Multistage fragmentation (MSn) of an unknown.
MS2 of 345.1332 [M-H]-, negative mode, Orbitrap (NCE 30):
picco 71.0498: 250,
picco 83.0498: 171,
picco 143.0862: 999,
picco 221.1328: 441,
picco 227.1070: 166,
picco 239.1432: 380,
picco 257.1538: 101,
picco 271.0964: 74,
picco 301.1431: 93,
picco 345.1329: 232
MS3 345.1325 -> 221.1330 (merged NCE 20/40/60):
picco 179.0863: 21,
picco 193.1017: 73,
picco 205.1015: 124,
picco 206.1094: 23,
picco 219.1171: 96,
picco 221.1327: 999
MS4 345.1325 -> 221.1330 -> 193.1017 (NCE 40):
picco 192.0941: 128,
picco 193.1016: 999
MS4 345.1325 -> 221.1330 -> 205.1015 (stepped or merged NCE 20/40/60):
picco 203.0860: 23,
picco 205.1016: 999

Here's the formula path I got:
C19H21O6- -(C2H4O6)-> C17H17- -(C2H4)-> C15H13-
C19H21O6- -(C2H4O6)-> C17H17- -(CH4)-> C16H13-
{"formula": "C19H22O6", "class": "Lipids and lipid-like molecules > Prenol lipids > Diterpenoids", "np_class": "Terpenoids; Diterpenoids; Gibberellins", "smiles": "C1C(=C)C2(O)CCC3C1(C2)C(C(=O)O)C1C32C=CC(O)C1(C)C(=O)O2", "name": "Gibberellins"}
